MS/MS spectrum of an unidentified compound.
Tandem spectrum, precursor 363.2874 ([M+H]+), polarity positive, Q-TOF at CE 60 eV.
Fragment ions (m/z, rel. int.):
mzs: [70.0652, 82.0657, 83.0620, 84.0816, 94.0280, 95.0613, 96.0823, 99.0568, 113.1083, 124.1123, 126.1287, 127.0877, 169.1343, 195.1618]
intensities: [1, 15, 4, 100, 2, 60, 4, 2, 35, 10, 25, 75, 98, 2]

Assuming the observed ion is [M+H]+, M is 363.2874 - 1.0073 = 362.2801 Da.
Got 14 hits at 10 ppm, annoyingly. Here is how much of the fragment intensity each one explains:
C16H35FN6O2 -1.2 ppm, 85%
C19H34N6O +2.0 ppm, 100%
C17H39N4O2P -2.6 ppm, 85%
C19H39FN2OS +9.4 ppm, 86%
Final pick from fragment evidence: C19H34N6O, at +2.0 ppm, RDBE 6.
MS2 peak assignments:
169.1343 C9H17N2O+, loss of C10H18N4
127.0877 C6H11N2O+, loss of C13H24N4
126.1287 C8H16N+, loss of C11H19N5O
124.1123 C8H14N+, loss of C11H21N5O
113.1083 C6H13N2+, loss of C13H22N4O
96.0823 C6H10N+, loss of C13H25N5O
95.0613 C5H7N2+, loss of C14H28N4O
84.0816 C5H10N+, loss of C14H25N5O; tetrahydropyridinium (piperidine type)
82.0657 C5H8N+, loss of C14H27N5O
Suggested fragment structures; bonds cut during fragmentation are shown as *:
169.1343 *C(=O)NC1CCN(C(C)C)CC1
126.1287 *C1CCN(C(C)C)CC1
124.1123 *C1CCN(C(C)C)CC1
113.1083 *CN1CCCN(*)CC1
Structure: n1(C)ccnc1CN1CCCN(C(=O)NC2CCN(C(C)C)CC2)CC1 (C19H34N6O).
